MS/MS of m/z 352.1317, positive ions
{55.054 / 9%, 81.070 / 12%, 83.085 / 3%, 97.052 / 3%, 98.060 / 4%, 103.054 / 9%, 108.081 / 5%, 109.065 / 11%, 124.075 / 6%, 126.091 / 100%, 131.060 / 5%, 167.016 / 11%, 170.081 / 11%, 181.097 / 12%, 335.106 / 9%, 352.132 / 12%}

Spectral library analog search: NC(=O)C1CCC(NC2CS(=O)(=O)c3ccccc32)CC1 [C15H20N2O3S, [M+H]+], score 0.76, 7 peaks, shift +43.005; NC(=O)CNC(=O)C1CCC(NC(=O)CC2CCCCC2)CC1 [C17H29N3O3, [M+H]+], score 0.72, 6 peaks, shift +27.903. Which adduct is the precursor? [M+H]+. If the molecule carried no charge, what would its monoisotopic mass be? 351.1253. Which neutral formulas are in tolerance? C13H25ClF3NO2S (-0.7 ppm), C19H18ClN5 (-1.9 ppm), C16H21N3O4S (-2.4 ppm), C22H16F3N (+2.7 ppm), C15H19FN5O2P (-4.6 ppm); 39 CHNOPSFCl formulas within 5 ppm. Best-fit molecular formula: C16H21N3O4S. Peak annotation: 335.106 C16H19N2O4S+, 181.097 C9H13N2O2+, 167.016 C8H7O2S+, 126.091 C7H12NO+, 109.065 C7H9O+, 103.054 C8H7+, 81.070 C6H9+, 55.054 C4H7+. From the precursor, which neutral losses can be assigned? H3N (ammonia) to 335.106. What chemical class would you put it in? Benzenoids > Benzene and substituted derivatives > Benzenesulfonamides. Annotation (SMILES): CCC1=C(C)CN(C(=O)NCCc2ccc(S(N)(=O)=O)cc2)C1=O. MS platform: Orbitrap ID-X. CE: NCE 20/30/60 merged.
